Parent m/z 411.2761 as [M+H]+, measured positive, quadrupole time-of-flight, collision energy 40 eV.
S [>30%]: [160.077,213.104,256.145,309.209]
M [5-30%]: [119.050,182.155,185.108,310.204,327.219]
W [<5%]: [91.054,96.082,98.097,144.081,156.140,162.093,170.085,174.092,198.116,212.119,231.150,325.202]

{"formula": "C24H34N4O2", "name": "1-(4-{3-[(3,5-dimethyl-1H-pyrazol-1-yl)methyl]benzoyl}-3,3-dimethylpiperazin-1-yl)-2,2-dimethylpropan-1-one", "smiles": "O=C(N1CCN(C(=O)c2cccc(Cn3nc(C)cc3C)c2)C(C)(C)C1)C(C)(C)C"}
